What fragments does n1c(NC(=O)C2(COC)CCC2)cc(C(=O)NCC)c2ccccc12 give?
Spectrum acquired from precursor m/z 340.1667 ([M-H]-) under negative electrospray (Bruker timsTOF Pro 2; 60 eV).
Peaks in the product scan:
| m/z | rel. int. | ion |
|---|---|---|
| 110.0597 | 2 | C6H8NO- |
| 116.0506 | 2 |  |
| 141.0440 | 4 | C9H5N2- |
| 143.0615 | 25 | C9H7N2- |
| 143.0677 | 4 |  |
| 144.0440 | 4 |  |
| 169.0418 | 10 | C10H5N2O- |
| 181.0773 | 8 | C12H9N2- |
| 209.0718 | 13 | C13H9N2O- |
| 225.0666 | 100 | C13H9N2O2- |
| 226.0740 | 4 | C13H10N2O2- |
Ion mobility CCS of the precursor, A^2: 191.5
